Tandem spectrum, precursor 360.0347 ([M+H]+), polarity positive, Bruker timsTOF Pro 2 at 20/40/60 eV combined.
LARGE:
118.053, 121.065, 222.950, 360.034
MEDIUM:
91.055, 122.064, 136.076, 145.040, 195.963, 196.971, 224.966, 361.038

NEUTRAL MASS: 359.0269
FRAGMENTS: 224.966 C8H6BrN2O+, 222.950 C8H4BrN2O+, 196.971 C7H6BrN2+, 195.963 C7H5BrN2+, 136.076 C8H10NO+, 121.065 C8H9O+, 118.053 C7H6N2+, 91.055 C7H7+
DIAGNOSTIC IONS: 91.055 = benzyl/tropylium
FORMULA: C16H14BrN3O2
RDBE: 11
SMILES: c12cc(Br)cnc1[nH]cc2C(=O)NCc1cccc(OC)c1
